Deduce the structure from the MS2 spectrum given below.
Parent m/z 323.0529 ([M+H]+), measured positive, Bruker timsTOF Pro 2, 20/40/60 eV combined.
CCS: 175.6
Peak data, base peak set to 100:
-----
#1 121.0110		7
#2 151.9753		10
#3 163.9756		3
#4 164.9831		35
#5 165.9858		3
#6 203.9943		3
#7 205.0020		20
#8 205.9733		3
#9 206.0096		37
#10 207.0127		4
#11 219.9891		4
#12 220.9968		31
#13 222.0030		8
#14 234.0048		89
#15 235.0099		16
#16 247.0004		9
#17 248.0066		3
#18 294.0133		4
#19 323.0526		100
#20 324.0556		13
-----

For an [M+H]+ ion, the uncharged species has mass 323.0529 - 1.0073 = 322.0456 Da.
Got 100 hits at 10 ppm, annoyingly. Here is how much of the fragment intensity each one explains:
C10H11FN2O9 +2.4 ppm, 83%
C7H16Cl2N4O6 +2.9 ppm, 50%
C8H13F3N2O6S +3.0 ppm, 85%
C14H14N2O3S2 +3.2 ppm, 85%
C11H10ClF3N4O2 +3.7 ppm, 47%
Tie-break: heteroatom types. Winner C14H14N2O3S2 (+3.2 ppm, RDBE 9); runner-up C8H13F3N2O6S needs more element kinds.
Main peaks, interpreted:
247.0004 C11H7N2OS2+, loss of C3H8O2
234.0048 C11H8NOS2+, loss of C3H7NO2
220.9968 C10H7NOS2+, loss of C4H8NO2
206.0096 C10H8NS2+, loss of C4H7NO3
205.0020 C10H7NS2+, loss of C4H8NO3
Fragment-to-structure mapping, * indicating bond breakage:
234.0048 *COc1cc2sc(C)nc2c2sccc12
220.9968 *Oc1cc2sc(C)nc2c2sccc12
206.0096 *c1cc2sc(C)nc2c2sccc12
205.0020 *c1cc2sc(C)nc2c2sccc12
Identified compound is N-ethoxy-2-({4-methyl-5,12-dithia-3-azatricyclo[7.3.0.0,2,6]dodeca-1(9),2(6),3,7,10-pentaen-8-yl}oxy)acetamide; C14H14N2O3S2; c1cc2c(OCC(=O)NOCC)cc3sc(C)nc3c2s1
